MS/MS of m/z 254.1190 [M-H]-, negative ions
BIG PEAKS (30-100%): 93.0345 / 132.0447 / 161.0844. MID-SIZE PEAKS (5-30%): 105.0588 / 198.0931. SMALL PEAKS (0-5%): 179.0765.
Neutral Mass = 255.1259
Formula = C16H17NO2
Smiles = CCC(=O)Nc1cccc(COc2ccccc2)c1
Instrument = Bruker timsTOF Pro 2
Collision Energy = 40 eV
Ccs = 166.7
